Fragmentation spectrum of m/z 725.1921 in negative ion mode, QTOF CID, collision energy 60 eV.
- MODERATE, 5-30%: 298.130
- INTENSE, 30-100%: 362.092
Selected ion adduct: [2M-H]-. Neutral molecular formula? C15H17N5O4S.
